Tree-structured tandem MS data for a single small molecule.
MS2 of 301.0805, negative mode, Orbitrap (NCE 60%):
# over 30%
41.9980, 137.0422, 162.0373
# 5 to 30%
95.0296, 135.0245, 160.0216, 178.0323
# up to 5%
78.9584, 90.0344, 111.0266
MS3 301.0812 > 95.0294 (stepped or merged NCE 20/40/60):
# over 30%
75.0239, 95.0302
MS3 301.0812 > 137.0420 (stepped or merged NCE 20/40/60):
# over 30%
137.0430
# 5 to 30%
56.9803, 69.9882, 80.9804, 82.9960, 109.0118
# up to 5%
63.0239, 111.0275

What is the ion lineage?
C16H14FN2OS- -(C10H10N2OS)-> C6H4F-
C16H14FN2OS- -(C8H5FN2O)-> C8H9S-
Precursor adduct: [M-H]-
Top-ranked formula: C16H15FN2OS
Compound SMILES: O=C(NN=Cc1cccc(F)c1)c1csc2c1CCCC2
